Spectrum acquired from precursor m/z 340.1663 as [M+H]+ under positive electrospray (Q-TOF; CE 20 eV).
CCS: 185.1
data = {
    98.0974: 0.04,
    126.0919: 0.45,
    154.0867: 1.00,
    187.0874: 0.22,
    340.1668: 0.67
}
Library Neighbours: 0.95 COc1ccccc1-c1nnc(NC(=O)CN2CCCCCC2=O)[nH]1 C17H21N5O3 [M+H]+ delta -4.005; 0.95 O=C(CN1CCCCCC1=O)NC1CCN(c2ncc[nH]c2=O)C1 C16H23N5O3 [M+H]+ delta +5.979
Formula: C19H21N3O3
Fragments: 187.0874 C11H11N2O+, 154.0867 C8H12NO2+, 126.0919 C7H12NO+, 98.0974 C6H12N+
Smiles: c1cncc(NC(=O)CN2CCCCCC2=O)c1Oc1ccccc1
